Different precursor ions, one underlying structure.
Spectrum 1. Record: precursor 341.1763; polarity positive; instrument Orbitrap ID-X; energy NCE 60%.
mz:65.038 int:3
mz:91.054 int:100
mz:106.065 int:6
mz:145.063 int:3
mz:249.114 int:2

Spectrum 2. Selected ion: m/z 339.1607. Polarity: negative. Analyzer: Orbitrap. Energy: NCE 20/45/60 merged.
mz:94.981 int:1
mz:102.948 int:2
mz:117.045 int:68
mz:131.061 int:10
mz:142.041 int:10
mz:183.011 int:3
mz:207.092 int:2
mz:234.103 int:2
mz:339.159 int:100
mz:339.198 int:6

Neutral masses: 340.1690 from 341.1763 as [M+H]+; 340.1680 from 339.1607 as [M-H]-.
FORMULA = C22H20N4
FRAGMENTS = from the [M+H]+ precursor, 145.063 C8H7N3+; 106.065 C7H8N+; 91.054 C7H7+
SMILES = c1ccc(CNc2nc(NCc3ccccc3)c3ccccc3n2)cc1
NAME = DBeQ
